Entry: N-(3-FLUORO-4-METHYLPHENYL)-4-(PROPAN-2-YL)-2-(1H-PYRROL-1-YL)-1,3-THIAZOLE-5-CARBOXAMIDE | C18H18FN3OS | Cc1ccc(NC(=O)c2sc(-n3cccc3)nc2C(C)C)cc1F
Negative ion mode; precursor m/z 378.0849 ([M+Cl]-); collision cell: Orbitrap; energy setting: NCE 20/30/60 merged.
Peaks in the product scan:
99.0267 100
191.0639 64
342.1079 63
